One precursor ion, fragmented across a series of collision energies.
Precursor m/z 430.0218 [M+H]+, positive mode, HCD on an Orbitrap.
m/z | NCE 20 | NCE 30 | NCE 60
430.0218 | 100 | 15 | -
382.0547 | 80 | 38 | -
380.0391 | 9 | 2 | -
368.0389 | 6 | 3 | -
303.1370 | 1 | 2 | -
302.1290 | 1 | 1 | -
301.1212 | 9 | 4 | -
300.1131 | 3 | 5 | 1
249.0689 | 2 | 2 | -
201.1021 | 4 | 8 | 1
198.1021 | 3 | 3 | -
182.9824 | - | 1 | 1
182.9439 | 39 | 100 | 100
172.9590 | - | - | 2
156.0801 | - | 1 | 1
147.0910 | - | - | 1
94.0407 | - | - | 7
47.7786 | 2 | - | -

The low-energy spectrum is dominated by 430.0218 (C19H17BrN3O2S+), the high-energy spectrum by 182.9439 (C7H4BrO+).
MS2 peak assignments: 382.0547 C19H17BrN3O+, 182.9439 C7H4BrO+
Formula: C19H16BrN3O2S
Give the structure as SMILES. Cc1ccc(-n2nc3c(c2NC(=O)c2ccccc2Br)C[S+]([O-])C3)cc1
